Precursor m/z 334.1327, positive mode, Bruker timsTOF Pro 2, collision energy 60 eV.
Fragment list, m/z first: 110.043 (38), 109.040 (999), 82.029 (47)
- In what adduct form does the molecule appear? [M+H]+
- Possible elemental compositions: C17H20ClN3O2 (+3.1 ppm), C14H21ClF5N (-8.5 ppm), C10H16F5N5O2 (+9.0 ppm), C11H19N5O7 (-9.1 ppm); 57 CHNOPSFCl formulas within 10 ppm
- Elemental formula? C17H20ClN3O2
- Give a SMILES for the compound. Cn1cc(C(=O)NCC2(c3cccc(Cl)c3)CCOCC2)cn1
